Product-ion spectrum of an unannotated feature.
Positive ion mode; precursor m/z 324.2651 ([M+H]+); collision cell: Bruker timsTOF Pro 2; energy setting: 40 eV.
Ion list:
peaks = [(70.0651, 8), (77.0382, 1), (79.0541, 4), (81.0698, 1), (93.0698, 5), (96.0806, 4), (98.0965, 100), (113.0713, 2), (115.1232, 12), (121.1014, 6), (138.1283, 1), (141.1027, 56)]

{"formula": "C18H33N3O2", "smiles": "CCOC1CC(NC(=O)NC2CCN(C)CC2)C12CCCCC2"}
